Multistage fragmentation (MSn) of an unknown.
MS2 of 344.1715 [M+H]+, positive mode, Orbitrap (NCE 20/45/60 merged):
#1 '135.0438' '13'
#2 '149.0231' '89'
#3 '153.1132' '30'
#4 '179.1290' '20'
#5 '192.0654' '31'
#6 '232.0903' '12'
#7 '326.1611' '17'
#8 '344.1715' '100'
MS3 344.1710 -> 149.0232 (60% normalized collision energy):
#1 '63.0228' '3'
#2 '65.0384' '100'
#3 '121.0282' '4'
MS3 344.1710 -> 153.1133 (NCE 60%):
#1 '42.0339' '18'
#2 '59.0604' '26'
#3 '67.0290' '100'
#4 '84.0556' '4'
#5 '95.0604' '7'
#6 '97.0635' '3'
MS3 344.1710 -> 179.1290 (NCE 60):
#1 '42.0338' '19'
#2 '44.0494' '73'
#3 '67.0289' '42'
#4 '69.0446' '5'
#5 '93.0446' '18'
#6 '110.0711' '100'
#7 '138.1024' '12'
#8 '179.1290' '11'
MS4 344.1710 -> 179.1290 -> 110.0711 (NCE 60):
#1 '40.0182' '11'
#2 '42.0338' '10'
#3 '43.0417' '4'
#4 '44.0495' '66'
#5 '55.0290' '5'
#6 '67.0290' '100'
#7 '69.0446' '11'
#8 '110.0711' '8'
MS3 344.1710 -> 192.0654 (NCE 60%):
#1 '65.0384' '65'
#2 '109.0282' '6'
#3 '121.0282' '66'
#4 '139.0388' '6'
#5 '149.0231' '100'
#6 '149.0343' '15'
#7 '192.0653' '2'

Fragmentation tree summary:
C17H22N5O3+ -(C9H17N5)-> C8H5O3+
C17H22N5O3+ -(C10H9NO3)-> C7H13N4+
C17H22N5O3+ -(C8H7NO3)-> C9H15N4+ -(C4H7N)-> C5H8N3+
C17H22N5O3+ -(C7H12N4)-> C10H10NO3+
1. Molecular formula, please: C17H21N5O3
2. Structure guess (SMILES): CCNc1cc(NCCNC(=O)c2ccc3c(c2)OCO3)nc(C)n1
